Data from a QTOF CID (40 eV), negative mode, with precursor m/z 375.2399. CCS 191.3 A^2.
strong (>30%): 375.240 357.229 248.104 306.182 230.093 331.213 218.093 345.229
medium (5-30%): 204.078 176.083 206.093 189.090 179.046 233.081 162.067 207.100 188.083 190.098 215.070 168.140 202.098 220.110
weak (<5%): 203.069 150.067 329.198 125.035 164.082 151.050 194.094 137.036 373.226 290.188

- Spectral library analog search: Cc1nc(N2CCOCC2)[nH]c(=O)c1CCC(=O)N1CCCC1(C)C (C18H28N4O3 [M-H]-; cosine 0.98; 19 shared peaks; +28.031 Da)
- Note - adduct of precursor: [M-H]-
- Formulas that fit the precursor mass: C20H32N4O3 (-0.7 ppm), C13H32N10OS (-2.5 ppm), C21H30F2N4 (+8.8 ppm); 25 CHNOPSFCl formulas within 10 ppm
- What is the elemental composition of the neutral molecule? C20H32N4O3
- SMILES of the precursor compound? N1(c2nc(C)c(CCC(=O)N3CCCC(CC)CC3)c(=O)[nH]2)CCOCC1
